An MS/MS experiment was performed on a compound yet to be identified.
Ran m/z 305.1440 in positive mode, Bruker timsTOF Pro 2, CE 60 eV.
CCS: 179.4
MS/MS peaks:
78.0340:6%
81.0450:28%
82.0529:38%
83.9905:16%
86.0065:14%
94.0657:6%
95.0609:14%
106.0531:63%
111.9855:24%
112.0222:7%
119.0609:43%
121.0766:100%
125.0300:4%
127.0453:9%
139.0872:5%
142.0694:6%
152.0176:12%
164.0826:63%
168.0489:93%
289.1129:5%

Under [M+H]+, neutral M equals 305.1440 - 1.0073 = 304.1367 Da.
10 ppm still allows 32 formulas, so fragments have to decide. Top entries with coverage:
C12H21FN4O2S -0.7 ppm, 99%
C13H25N2O2PS -2.3 ppm, 88%
C14H25ClN2OS -2.9 ppm, 78%
C15H20N4OS +3.1 ppm, 100%
C12H24N4OS2 -8.0 ppm, 78%
Fragment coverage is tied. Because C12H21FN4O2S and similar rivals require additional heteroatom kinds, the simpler C15H20N4OS is chosen (+3.1 ppm; RDBE 8).
The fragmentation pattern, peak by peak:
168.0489 C8H10NOS+, loss of C7H11N3
164.0826 C8H10N3O+, loss of C7H11NS
121.0766 C7H9N2+, loss of C8H12N2OS
119.0609 C7H7N2+, loss of C8H14N2OS
106.0531 C6H6N2+, loss of C9H15N2OS
Substructures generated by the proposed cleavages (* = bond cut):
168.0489 *C(=O)c1csc(C(C)(C)C)n1
164.0826 *C(=O)NC1CCc2nccn2C1
121.0766 *C1CCc2nccn2C1
119.0609 *C1CCc2nccn2C1
Spectrum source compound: CC(C)(C)c1nc(C(=O)NC2CCc3nccn3C2)cs1, C15H20N4OS.
Be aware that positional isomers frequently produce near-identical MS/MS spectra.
